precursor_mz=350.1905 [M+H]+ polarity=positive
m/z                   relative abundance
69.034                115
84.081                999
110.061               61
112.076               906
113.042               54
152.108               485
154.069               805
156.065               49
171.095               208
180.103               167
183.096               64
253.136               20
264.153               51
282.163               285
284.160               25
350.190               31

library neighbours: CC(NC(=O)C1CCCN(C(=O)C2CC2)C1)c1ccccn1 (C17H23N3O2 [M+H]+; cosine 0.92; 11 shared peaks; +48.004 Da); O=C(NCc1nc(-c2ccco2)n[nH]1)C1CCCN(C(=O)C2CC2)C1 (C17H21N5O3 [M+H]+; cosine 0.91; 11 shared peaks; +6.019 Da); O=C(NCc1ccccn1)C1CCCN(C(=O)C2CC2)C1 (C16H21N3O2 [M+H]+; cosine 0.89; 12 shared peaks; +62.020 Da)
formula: C18H27N3O2S
precursor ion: C18H28N3O2S+
smiles: CC(C)(C)c1csc(CNC(=O)C2CCCN(C(=O)C3CC3)C2)n1
name: N-[(4-tert-butyl-1,3-thiazol-2-yl)methyl]-1-cyclopropanecarbonylpiperidine-3-carboxamide
instrument: Bruker timsTOF Pro 2
collision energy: 40 eV
ccs: 182.9
